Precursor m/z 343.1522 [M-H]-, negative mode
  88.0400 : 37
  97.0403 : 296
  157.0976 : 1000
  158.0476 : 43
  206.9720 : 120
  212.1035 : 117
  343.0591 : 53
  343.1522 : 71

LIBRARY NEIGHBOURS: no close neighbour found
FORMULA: C16H20N6O3
FRAGMENTS: 157.0976 C7H13N2O2-; 88.0400 C3H6NO2-
RDBE: 10
GROUPS: amide, methoxy, benzene ring, piperazine
SMILES: COCC(=O)N1CCN(C(=O)Cn2nnnc2-c2ccccc2)CC1
INSTRUMENT: Orbitrap ID-X
COLLISION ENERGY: NCE 15
